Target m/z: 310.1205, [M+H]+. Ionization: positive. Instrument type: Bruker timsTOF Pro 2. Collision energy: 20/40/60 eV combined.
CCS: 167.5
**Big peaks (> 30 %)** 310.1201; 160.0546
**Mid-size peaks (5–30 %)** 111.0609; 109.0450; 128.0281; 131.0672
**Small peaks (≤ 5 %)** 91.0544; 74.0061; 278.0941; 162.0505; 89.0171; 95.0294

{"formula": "C12H18F3N3OS", "name": "5-(methoxymethyl)-N-methyl-N-[4-(trifluoromethyl)cyclohexyl]-1,3,4-thiadiazol-2-amine", "smiles": "COCc1nnc(N(C)C2CCC(C(F)(F)F)CC2)s1"}
